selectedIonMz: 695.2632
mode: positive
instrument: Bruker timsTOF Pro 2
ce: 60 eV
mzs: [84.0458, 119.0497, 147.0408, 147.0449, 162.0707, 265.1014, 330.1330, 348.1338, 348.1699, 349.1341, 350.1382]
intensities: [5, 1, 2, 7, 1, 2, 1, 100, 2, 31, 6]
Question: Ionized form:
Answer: [2M+H]+
Question: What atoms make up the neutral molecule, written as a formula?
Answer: C20H17N3O3
Question: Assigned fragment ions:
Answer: 348.1338 C20H18N3O3+; 147.0449 C9H7O2+
Question: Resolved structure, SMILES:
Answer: Cc1cc(=O)[nH]c(-c2cccc(NC(=O)c3ccc4c(c3)COC4)c2)n1
